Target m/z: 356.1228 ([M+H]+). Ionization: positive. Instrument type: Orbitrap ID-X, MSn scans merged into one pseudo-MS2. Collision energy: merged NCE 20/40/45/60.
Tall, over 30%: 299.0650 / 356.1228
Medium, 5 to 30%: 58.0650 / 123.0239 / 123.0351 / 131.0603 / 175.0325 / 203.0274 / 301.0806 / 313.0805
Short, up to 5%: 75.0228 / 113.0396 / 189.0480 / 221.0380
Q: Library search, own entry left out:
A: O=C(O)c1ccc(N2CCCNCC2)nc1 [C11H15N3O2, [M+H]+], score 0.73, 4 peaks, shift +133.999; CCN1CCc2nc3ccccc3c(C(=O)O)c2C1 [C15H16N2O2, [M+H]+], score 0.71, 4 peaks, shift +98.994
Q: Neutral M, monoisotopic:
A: 355.1155
Q: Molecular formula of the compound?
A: C19H18FN3OS
Q: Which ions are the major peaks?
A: 313.0805 C17H14FN2OS+, 301.0806 C16H14FN2OS+, 299.0650 C16H12FN2OS+, 203.0274 C10H7N2OS+, 175.0325 C9H7N2S+, 123.0239 C7H4FO+, 75.0228 C6H3+, 58.0650 C3H8N+
Q: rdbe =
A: 12
Q: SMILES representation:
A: CCN1CCc2nc3sc(C(=O)c4ccc(F)cc4)c(N)c3cc2C1
Q: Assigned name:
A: (3-amino-6-ethyl-5,6,7,8-tetrahydrothieno[2,3-b][1,6]naphthyridin-2-yl)(4-fluorophenyl)methanone
